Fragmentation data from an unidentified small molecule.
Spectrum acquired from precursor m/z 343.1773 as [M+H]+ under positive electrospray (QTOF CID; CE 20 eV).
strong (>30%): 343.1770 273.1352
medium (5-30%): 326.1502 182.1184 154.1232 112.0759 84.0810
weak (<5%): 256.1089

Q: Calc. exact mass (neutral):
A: 342.1692
Q: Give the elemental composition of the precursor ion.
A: C18H23N4O3+
Q: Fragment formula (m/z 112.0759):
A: C6H10NO+
Q: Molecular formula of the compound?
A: C18H22N4O3
Q: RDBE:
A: 10
Q: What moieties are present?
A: amide, benzene ring, piperidine
Q: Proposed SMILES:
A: c1cc(C(N)=O)ccc1-c1noc(C2CCCN(C(=O)CCC)C2)n1
